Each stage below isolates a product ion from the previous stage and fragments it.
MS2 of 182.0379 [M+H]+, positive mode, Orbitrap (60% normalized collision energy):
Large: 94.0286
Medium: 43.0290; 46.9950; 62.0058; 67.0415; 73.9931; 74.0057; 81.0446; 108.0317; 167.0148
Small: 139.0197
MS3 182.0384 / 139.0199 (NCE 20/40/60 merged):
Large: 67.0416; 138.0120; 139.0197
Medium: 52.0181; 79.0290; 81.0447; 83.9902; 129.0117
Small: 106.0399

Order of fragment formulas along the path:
C7H8N3OS+, minus C2H3O gives C5H5N3S+
Molecular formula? C7H7N3OS
Q: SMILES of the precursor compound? CSc1n[nH]c(-c2ccco2)n1
